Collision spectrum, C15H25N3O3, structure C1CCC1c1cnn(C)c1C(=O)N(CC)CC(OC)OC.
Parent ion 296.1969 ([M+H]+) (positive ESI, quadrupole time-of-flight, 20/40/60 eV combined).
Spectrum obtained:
MAJOR (> 30 %):
210.124 [C10H16N3O2+] 264.171 [C14H22N3O2+] 161.108 296.197 [C15H26N3O3+] 178.098 [C9H12N3O+]
MODERATE (5–30 %):
116.071 [C5H10NO2+] 133.076 [C8H9N2+] 150.067 [C7H8N3O+] 135.056 [C7H7N2O+] 135.092 [C8H11N2+] 236.140 [C12H18N3O2+] 118.053 [C7H6N2+] 232.145 [C13H18N3O+] 163.087 [C9H11N2O+] 100.040 [C4H6NO2+] 92.050 [C6H6N+] 128.071 [C6H10NO2+] 123.056 [C6H7N2O+] 106.066 [C7H8N+]
Collision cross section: 169.5
